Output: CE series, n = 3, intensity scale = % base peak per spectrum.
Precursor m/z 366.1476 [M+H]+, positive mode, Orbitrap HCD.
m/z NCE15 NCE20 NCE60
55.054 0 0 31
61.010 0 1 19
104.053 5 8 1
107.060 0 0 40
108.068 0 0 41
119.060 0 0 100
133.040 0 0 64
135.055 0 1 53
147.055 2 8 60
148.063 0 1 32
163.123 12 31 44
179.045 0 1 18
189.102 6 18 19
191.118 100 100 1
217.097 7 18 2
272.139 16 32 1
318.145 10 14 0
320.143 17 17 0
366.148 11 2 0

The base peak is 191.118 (C11H15N2O+) when the collision energy is low and 119.060 (C7H7N2+) when it is high.
For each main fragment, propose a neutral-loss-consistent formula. 320.143 C16H22N3O2S+; 318.145 C16H20N3O4+; 272.139 C15H18N3O2+; 217.097 C12H13N2O2+; 191.118 C11H15N2O+; 189.102 C11H13N2O+; 179.045 C8H7N2O3+; 163.123 C10H15N2+. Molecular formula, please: C17H23N3O4S. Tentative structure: CSCCC(NC(=O)N1c2ccccc2NC(=O)C1C(C)C)C(=O)O.
